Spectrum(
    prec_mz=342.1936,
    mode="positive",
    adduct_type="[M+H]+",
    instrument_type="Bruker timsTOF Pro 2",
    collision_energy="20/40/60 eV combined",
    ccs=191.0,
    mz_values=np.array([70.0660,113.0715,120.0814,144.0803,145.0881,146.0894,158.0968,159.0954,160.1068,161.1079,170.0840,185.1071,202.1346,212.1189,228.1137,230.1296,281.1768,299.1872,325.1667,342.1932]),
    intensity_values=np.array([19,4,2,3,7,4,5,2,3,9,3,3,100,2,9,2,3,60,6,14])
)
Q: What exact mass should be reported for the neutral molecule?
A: 341.1852
Q: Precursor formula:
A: C18H24N5O2+
Q: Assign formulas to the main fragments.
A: 299.1872 C17H23N4O+, 202.1346 C12H16N3+, 70.0660 C4H8N+
Q: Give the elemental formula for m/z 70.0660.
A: C4H8N+
Q: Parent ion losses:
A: CHNO (isocyanic acid) to 299.1872
Q: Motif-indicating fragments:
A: 70.0660 = pyrrolinium (proline/pyrrolidine immonium)
Q: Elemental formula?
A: C18H23N5O2
Q: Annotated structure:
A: Cc1cc(C)cc(-n2nc(NC(=O)C3CCCN3C(N)=O)cc2C)c1
